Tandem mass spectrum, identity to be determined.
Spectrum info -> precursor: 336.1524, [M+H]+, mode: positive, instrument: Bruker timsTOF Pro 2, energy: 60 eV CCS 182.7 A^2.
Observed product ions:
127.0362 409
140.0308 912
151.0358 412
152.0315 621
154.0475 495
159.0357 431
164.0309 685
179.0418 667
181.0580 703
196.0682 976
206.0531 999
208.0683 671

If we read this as [M+H]+, the neutral should be 336.1524 - 1.0073 = 335.1451 Da.
Elemental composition C17H19F2N3O2 (+1.8 ppm, RDBE 9), picked from 45 formulas within 10 ppm.
My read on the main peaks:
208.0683 C10H8F2N3+, loss of C7H12O2
206.0531 C10H6F2N3+, loss of C7H14O2
196.0682 C9H8F2N3+, loss of C8H12O2
181.0580 C9H7F2N2+, loss of C8H13NO2
164.0309 C9H4F2N+, loss of C8H16N2O2
Fragment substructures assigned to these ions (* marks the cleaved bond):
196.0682 *Nc1cc(-c2c(F)cccc2F)[nH]n1
181.0580 *c1cc(-c2c(F)cccc2F)[nH]n1
The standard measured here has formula C17H19F2N3O2 and structure O=C(COC1CCCCC1)Nc1cc(-c2c(F)cccc2F)[nH]n1.
